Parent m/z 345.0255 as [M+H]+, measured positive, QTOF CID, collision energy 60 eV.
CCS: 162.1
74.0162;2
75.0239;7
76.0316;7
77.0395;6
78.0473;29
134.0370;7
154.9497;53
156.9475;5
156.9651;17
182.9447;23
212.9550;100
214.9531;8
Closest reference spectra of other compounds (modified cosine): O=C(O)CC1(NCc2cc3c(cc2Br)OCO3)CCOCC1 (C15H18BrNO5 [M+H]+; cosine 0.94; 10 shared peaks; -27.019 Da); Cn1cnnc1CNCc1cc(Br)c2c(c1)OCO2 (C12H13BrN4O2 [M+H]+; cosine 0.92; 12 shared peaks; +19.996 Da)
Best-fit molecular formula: C13H14BrFN2O3
To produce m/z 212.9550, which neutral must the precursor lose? C5H9FN2O
Top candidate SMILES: NC(=O)C1CC(F)CN1Cc1cc2c(cc1Br)OCO2
